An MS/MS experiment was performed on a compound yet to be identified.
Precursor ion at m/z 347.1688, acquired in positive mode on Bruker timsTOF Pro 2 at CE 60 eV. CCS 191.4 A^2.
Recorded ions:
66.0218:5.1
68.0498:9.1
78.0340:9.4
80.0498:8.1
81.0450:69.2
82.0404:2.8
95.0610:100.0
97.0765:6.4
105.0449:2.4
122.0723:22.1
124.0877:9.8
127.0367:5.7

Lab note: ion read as [M+H]+, so M = 347.1688 - 1.0073 = 346.1615 Da.
Formula: C18H20F2N4O, +2.9 ppm, RDBE 10 (one of 55 candidates at 10 ppm).
Fragment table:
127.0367 C7H5F2+, loss of C11H16N4O
80.0498 C5H6N+, loss of C13H15F2N3O
78.0340 C5H4N+, loss of C13H17F2N3O
68.0498 C4H6N+, loss of C14H15F2N3O
Portions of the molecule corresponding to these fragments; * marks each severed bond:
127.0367 *C(*)c1ccc(F)c(F)c1
80.0498 *C1CCN(*)CC1
We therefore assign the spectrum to CNc1nc(C)cc(C(=O)N2CCC(c3ccc(F)c(F)c3)CC2)n1, a compound of formula C18H20F2N4O.
